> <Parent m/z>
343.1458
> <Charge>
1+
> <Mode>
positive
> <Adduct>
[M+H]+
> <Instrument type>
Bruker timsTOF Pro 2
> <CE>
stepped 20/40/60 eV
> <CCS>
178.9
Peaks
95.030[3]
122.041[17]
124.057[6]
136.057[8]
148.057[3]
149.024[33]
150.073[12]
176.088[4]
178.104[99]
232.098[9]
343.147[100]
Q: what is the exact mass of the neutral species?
342.1380
What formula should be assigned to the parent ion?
C19H20FN2O3+
Which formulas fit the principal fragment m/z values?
178.104 C11H13FN+, 149.024 C8H5O3+, 122.041 C7H5FN+
Can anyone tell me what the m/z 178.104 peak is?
C11H13FN+
The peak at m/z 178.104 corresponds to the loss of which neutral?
C8H7NO3
What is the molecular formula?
C19H19FN2O3
Which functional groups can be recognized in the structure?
amide; aniline nitrogen; benzene ring; piperidine; aryl fluoride
Compound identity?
N-[1-(2-fluorophenyl)piperidin-3-yl]-1,3-dioxaindane-4-carboxamide
Deduced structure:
O=C(NC1CCCN(c2ccccc2F)C1)c1cccc2c1OCO2
